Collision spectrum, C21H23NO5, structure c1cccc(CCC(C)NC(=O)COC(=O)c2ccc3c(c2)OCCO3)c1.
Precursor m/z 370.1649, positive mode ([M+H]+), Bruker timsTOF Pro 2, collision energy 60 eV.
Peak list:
163.040(1.000) [C9H7O3+]
107.013(0.917) [C6H3O2+]
135.045(0.795) [C8H7O2+]
79.054(0.126) [C6H7+]
77.039(0.079) [C6H5+]
79.018(0.047) [C5H3O+]
CCS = 190.3
